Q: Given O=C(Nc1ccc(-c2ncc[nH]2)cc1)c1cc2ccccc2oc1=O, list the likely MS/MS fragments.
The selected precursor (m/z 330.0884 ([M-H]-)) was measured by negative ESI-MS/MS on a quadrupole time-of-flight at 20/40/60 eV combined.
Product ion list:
large (over 30%) | 330.089 [C19H12N3O3-],286.099 [C18H12N3O-],184.052 [C10H6N3O-],117.035 [C8H5O-]
medium (5 to 30%) | 168.057 [C10H6N3-],157.064,145.028 [C9H5O2-]
small (up to 5%) | 262.099,210.068
